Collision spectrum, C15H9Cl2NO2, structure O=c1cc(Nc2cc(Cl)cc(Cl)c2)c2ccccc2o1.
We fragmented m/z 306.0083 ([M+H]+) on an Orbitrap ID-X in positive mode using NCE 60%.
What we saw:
Dominant (over 30%): [91.0541 / 159.9718 / 183.9719 / 187.9669 / 243.0455 / 263.9988 / 278.0148 / 306.0100]
